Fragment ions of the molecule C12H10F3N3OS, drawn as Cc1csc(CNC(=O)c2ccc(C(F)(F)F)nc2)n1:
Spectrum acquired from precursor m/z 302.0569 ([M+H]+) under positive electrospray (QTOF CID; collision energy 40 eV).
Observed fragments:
Mass|abundance
68.0505|37
70.9952|60
72.0032|136
85.0109|55
112.0223|999
114.0182|43
146.0219|234
174.0168|184
